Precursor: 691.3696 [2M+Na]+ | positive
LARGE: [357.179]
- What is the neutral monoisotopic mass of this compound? 334.1893
- Formula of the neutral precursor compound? C18H26N2O4
- Assign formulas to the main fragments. 357.179 C18H26N2NaO4+
- Which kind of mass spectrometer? Bruker timsTOF Pro 2
- CE: 40 eV
- Collision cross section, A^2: 258.0
